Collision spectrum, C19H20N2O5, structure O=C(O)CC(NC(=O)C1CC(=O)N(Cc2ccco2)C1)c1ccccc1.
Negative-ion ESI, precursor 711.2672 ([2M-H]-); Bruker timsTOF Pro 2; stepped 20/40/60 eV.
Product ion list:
large (> 30 %)	355.132 [C19H19N2O5-]
medium (5–30 %)	207.078 [C10H11N2O3-],98.026 [C4H4NO2-]
small (≤ 5 %)	164.071 [C9H10NO2-]
CCS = 253.8
